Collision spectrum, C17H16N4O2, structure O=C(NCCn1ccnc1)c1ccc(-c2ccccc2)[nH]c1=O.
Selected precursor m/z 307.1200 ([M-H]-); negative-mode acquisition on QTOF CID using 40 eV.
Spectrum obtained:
strong (>30%): 67.0302 [C3H3N2-] 170.0611 [C11H8NO-]
medium (5-30%): 239.0805 [C14H11N2O2-]
weak (<5%): 195.0571 307.1175 [C17H15N4O2-]
Ion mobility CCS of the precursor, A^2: 179.8
